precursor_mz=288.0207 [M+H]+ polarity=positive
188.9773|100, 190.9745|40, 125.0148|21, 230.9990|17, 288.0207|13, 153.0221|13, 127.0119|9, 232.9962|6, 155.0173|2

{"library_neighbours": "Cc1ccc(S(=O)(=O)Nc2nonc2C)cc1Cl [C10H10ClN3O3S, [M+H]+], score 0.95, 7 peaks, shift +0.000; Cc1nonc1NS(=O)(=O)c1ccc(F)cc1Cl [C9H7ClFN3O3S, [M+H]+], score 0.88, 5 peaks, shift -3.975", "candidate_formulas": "C10H10ClN3O3S (+1.0 ppm), C8H12ClF2N3S2 (+1.7 ppm), C7H8ClF2N3O5 (+4.8 ppm), C10H13Cl2F2NS (+7.1 ppm), C8H7ClFN7S (-7.7 ppm); 48 CHNOPSFCl formulas within 10 ppm", "formula": "C10H10ClN3O3S", "diagnostic_ions": "125.0148 = chlorobenzyl", "smiles": "Cc1ccc(Cl)c(S(=O)(=O)Nc2nonc2C)c1", "instrument": "Bruker timsTOF Pro 2", "collision_energy": "20 eV", "ccs": "156.1"}
